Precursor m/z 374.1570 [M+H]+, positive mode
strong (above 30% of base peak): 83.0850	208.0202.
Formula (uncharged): C16H27N3O3S2. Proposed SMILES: CCCCC1CCC(C(=O)Nc2nnc(S(=O)(=O)CCC)s2)CC1. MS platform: Orbitrap ID-X. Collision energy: NCE 20%.
